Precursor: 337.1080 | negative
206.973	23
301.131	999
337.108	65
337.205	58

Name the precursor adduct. [M+Cl]-. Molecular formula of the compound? C15H18N4O3. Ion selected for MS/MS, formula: C15H18ClN4O3-. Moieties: amide, lactam, methoxy, benzene ring, pyrazole. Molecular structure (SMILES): COCCN1CC(C(=O)Nc2ccc3[nH]ncc3c2)CC1=O. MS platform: Orbitrap ID-X. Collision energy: 15% (normalized).
